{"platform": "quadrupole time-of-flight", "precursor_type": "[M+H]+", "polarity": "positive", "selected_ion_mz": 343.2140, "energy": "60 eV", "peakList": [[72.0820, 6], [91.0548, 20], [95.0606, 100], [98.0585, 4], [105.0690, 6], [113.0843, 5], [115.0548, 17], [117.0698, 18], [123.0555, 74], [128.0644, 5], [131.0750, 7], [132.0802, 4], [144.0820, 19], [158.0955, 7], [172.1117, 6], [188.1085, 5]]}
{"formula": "C19H26N4O2", "precursor_ion": "C19H27N4O2+", "fragments": "158.0955 C11H12N+, 144.0820 C10H10N+, 131.0750 C9H9N+, 123.0555 C6H7N2O+, 117.0698 C9H9+, 115.0548 C9H7+, 95.0606 C5H7N2+, 91.0548 C7H7+", "diagnostic_ions": "91.0548 = benzyl/tropylium", "groups": "amide; tertiary amine; benzene ring; morpholine; pyrazole", "smiles": "C(C(=O)NCC1OCCN(CC)C1c1ccccc1)c1ccnn1C"}
